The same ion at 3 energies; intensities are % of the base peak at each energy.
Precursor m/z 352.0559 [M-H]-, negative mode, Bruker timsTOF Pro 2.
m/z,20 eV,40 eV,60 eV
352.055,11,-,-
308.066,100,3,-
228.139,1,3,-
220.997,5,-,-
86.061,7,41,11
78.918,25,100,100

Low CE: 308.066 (C15H19BrNO-) most intense. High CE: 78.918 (Br-) most intense.
Assign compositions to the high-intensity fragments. 308.066 C15H19BrNO-, 86.061 C4H8NO-, 78.918 Br-. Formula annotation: C16H20BrNO3. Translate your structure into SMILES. C1CCCC(NC(=O)C(C)(C)C(=O)O)c2ccc(Br)cc21.
